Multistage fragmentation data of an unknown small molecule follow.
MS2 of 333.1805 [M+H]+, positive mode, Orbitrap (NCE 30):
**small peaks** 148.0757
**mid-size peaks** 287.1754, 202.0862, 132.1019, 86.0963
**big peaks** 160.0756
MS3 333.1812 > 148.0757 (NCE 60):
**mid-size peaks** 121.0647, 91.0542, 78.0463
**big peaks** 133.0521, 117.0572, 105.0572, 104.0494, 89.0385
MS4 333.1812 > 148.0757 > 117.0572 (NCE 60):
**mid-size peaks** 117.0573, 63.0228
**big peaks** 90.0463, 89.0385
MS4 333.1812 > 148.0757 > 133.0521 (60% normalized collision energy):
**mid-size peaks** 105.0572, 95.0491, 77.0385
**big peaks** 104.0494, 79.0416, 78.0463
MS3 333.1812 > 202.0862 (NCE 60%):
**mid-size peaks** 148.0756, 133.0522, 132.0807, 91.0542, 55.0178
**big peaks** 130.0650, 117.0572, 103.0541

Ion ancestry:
C18H25N2O4+ -(C9H15NO3)-> C9H10NO+ -(CH3O)-> C8H7N+
C18H25N2O4+ -(C9H15NO3)-> C9H10NO+ -(CH3)-> C8H7NO+
C18H25N2O4+ -(C6H13NO2)-> C12H12NO2+
{"formula": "C18H24N2O4", "smiles": "COc1cccc2ccn(CCC(=O)NC(CC(C)C)C(=O)O)c12"}
